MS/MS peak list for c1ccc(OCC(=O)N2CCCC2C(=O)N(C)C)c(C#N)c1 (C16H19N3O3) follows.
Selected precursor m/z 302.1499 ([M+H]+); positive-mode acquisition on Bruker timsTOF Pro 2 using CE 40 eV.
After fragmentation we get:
(70.0655,41%)
(77.0388,5%)
(82.0652,61%)
(83.0726,19%)
(102.0342,9%)
(104.0498,19%)
(105.0341,3%)
(111.0684,24%)
(132.0451,100%)
(201.1024,10%)
(229.0977,12%)
